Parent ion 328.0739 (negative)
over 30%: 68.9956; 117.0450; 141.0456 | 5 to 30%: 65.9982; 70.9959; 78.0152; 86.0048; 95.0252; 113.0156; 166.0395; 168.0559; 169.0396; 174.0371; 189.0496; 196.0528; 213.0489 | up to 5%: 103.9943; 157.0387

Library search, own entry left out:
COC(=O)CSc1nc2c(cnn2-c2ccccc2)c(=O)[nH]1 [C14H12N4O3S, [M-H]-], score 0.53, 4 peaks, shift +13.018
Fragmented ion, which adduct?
[M-H]-
Write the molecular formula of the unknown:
C14H14F3N3OS
Determine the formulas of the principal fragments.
213.0489 C12H9N2S-, 189.0496 C10H9N2S-, 141.0456 C9H5N2-, 117.0450 C7H5N2-, 113.0156 C4H2FN2O-, 86.0048 C3HFNO-, 68.9956 CF3-, 65.9982 C3NO-
Known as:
2-{[3-(4-methyl-1,3-thiazol-2-yl)phenyl]amino}-N-(2,2,2-trifluoroethyl)acetamide
Any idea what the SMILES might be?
c1ccc(-c2nc(C)cs2)cc1NCC(=O)NCC(F)(F)F
MS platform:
Bruker timsTOF Pro 2
Collision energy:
60 eV
CCS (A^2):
180.2
